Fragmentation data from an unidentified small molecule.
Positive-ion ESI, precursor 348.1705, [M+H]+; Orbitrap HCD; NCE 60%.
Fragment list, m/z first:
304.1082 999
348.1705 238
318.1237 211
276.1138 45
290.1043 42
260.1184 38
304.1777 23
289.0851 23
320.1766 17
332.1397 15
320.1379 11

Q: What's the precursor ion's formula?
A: C21H22N3O2+
Q: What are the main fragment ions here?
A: 318.1237 C19H16N3O2+; 304.1082 C18H14N3O2+; 276.1138 C17H14N3O+; 260.1184 C17H14N3+
Q: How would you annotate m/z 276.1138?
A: C17H14N3O+
Q: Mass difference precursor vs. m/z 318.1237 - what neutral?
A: C2H6
Q: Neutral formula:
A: C21H21N3O2
Q: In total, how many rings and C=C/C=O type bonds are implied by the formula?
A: 13
Q: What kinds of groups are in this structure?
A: aniline nitrogen; benzene ring; imidazole
Q: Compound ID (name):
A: Coumarin 30
Q: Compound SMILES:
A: CCN(CC)c1ccc2cc(-c3nc4ccccc4n3C)c(=O)oc2c1
